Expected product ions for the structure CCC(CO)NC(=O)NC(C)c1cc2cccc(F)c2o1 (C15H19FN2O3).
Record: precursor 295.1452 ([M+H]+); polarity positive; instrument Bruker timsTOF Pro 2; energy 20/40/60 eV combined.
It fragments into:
Dominant, above 30% of base peak	90.0918; 115.0547; 135.0609; 163.0559
Intermediate, 5-30%	109.0452; 133.0453
